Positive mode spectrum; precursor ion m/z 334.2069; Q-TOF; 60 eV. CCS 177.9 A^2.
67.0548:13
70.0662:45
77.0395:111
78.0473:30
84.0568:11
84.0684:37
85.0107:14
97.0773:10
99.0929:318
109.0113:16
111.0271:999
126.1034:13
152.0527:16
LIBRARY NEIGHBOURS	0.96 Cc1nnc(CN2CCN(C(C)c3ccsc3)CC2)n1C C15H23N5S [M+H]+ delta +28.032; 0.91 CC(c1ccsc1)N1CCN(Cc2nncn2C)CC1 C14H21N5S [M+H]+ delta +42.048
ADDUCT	[M+H]+
FORMULA	C17H27N5S
FRAGMENTS	111.0271 C6H7S+, 99.0929 C5H11N2+, 84.0684 C4H8N2+, 78.0473 C6H6+, 70.0662 C4H8N+
GROUPS	tertiary amine; piperazine; thiophene
SMILES	CCCn1c(C)nnc1CN1CCN(C(C)c2ccsc2)CC1
